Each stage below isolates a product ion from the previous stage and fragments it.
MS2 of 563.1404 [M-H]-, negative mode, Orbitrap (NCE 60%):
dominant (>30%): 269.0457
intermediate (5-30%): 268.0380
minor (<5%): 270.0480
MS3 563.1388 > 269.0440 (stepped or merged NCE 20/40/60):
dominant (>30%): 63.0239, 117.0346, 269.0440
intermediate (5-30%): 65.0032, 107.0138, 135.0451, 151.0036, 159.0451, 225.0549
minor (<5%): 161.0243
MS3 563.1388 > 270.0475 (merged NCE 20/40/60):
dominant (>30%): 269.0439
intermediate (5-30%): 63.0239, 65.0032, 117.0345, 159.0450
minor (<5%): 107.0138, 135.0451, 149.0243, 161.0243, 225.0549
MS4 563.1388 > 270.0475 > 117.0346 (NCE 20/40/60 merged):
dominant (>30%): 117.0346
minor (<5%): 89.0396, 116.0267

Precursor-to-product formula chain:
C26H27O14- -(C11H18O9)-> C15H9O5-
Formula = C26H28O14
Class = Phenylpropanoids and polyketides > Flavonoids > Flavonoid glycosides
Smiles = O=c1cc(-c2ccc(O)cc2)oc2cc(OC3OC(CO)C(O)C(O)C3OC3OCC(O)(CO)C3O)cc(O)c12
Name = apiin
